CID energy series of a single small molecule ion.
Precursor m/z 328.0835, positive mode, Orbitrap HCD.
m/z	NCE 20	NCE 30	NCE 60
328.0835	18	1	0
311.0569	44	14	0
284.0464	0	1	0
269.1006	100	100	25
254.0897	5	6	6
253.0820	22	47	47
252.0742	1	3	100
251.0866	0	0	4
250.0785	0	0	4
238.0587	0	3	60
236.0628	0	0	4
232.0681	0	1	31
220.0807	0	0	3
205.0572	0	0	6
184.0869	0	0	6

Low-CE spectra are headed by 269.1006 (C12H12F3N4+); high-CE spectra are headed by 252.0742 (C12H9F3N3+).
What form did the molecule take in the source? [M+H]+. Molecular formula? C13H12F3N5S. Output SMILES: Cc1cccc(-c2cc(C(F)(F)F)nc(NNC(N)=S)n2)c1.
